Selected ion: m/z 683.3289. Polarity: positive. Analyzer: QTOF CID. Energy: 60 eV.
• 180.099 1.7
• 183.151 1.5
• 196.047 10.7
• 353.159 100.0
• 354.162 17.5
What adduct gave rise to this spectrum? [2M+Na]+. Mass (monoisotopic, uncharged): 330.1692. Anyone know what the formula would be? C17H22N4O3. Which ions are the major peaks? 353.159 C17H22N4NaO3+. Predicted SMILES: C1COCC2(C1)CN(C(=O)NCc1cn3ccccc3n1)CCO2.
